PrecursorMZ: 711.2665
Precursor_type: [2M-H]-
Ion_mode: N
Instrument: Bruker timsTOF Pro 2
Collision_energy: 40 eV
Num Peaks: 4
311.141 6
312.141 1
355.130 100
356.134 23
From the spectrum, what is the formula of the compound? C19H20N2O5. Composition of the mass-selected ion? C38H39N4O10-. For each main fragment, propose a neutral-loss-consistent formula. 355.130 C19H19N2O5-, 311.141 C18H19N2O3-. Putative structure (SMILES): Cc1ccc(C(=O)Nc2ccc(C(=O)N3CCC(C(=O)O)CC3)cc2)o1.
